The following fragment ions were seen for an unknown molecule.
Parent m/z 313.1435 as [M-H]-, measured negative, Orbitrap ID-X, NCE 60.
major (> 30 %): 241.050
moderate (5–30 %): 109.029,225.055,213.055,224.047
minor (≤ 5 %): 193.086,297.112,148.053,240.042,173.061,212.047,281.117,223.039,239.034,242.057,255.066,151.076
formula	C19H22O4
class	Lignans, neolignans and related compounds > Aryltetralin lignans
name	(+)-(7'S,8S,8'S)-3',4,4'-trihydroxy-5-methoxy-2,7'-cyclolignan
smiles	COc1cc2c(cc1O)C(c1ccc(O)c(O)c1)C(C)C(C)C2
